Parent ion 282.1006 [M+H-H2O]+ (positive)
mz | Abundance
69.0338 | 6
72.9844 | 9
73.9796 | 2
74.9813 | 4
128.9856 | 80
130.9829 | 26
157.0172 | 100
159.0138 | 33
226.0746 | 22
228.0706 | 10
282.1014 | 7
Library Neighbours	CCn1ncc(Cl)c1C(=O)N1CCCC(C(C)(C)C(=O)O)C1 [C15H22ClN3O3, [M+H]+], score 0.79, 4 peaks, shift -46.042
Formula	C13H18ClN3O3
Fragments	226.0746 C10H13ClN3O+, 157.0172 C6H6ClN2O+, 128.9856 C4H2ClN2O+, 69.0338 C4H5O+
Smiles	CCn1ncc(Cl)c1C(=O)N(CC(C)C(=O)O)C1CC1
Name	3-[1-(4-chloro-1-ethyl-1H-pyrazol-5-yl)-N-cyclopropylformamido]-2-methylpropanoic acid
Instrument	Bruker timsTOF Pro 2
Collision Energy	20/40/60 eV combined
Ccs	156.3
